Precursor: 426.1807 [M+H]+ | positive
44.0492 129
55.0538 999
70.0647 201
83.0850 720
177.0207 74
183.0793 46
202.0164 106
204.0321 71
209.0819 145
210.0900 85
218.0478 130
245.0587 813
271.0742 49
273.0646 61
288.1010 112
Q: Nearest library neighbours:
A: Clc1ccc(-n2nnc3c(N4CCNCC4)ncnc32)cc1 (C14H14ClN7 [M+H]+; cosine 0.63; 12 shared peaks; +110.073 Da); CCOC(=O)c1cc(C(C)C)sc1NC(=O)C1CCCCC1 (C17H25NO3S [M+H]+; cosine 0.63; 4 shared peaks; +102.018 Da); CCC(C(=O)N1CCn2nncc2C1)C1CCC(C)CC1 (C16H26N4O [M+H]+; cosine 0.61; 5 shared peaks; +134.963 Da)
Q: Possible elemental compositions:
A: C19H33Cl2NO5 (-0.4 ppm), C21H24ClN7O (+0.8 ppm), C21H32ClN3S2 (+1.9 ppm), C14H31F3N3O4PS (+2.2 ppm), C19H28FN5OS2 (+3.5 ppm); 70 CHNOPSFCl formulas within 5 ppm
Q: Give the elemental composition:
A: C21H24ClN7O
Q: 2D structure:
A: C(C(=O)N1CCN(c2ncnc3c2nnn3-c2ccc(Cl)cc2)CC1)C1CCCC1
Q: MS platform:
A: Orbitrap ID-X
Q: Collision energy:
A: 60% (normalized)
